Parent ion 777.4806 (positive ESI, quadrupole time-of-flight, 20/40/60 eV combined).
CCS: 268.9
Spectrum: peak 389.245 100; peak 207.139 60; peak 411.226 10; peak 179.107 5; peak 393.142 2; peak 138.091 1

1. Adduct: [2M+H]+
2. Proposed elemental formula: C22H32N2O4
3. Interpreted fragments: 389.245 C22H33N2O4+; 207.139 C13H19O2+; 179.107 C11H15O2+
4. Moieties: amide; lactam; benzene ring
5. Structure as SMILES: CCOc1ccc(C(C)(C)C(=O)NC2CCC(=O)NC23CCC3)cc1OCC
6. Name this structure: 2-(3,4-diethoxyphenyl)-2-methyl-N-{6-oxo-5-azaspiro[3.5]nonan-9-yl}propanamide
